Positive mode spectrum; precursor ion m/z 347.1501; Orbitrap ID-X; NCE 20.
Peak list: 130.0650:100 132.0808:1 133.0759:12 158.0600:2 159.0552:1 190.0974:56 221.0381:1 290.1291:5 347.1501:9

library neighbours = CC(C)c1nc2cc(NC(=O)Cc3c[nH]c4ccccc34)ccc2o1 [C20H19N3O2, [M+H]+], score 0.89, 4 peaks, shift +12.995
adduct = [M+H]+
formula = C20H18N4O2
smiles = CNC(=O)c1cc2cc(NC(=O)Cc3c[nH]c4ccccc34)ccc2[nH]1
